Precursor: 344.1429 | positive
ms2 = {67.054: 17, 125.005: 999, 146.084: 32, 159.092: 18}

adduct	[M+H]+
candidate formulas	C16H15F2N7 (-0.2 ppm), C12H20F3N3O5 (+0.3 ppm), C18H21N3O2S (+0.5 ppm), C16H26NO3PS (-4.3 ppm), C11H24ClFN5O2P (+4.7 ppm); 29 CHNOPSFCl formulas within 5 ppm
formula	C18H21N3O2S
fragments	146.084 C9H10N2+; 125.005 C6H5OS+
smiles	Cc1csc(C(=O)N2CCC(COc3ccc(C4CC4)nn3)C2)c1
instrument	Orbitrap ID-X
collision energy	NCE 60%
